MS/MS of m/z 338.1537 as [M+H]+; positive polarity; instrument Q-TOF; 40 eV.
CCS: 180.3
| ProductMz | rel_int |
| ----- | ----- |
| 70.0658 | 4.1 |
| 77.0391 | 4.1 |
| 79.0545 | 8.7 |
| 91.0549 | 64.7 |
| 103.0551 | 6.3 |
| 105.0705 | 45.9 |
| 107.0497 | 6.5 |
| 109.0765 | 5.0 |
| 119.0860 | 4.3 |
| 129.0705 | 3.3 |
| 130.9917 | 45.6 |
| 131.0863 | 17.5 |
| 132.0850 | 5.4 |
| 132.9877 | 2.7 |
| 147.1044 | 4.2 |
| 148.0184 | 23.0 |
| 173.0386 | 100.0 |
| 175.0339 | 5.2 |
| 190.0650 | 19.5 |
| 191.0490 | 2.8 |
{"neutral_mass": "337.1460", "candidate_formulas": "C16H20F5NO (-0.2 ppm), C16H23N3O3S (+1.2 ppm), C17H16FN7 (+3.9 ppm), C10H24N7O2PS (+4.3 ppm), C12H23N3O8 (-6.2 ppm); 46 CHNOPSFCl formulas within 10 ppm", "formula": "C16H23N3O3S", "precursor_ion": "C16H24N3O3S+", "fragments": "131.0863 C10H11+; 130.9917 C3H3N2O2S+; 105.0705 C8H9+; 91.0549 C7H7+; 79.0545 C6H7+", "groups": "alcohol; sulfonamide; benzene ring; imidazole", "smiles": "CC(c1ccccc1)C(CO)NS(=O)(=O)c1cn(C(C)C)cn1"}
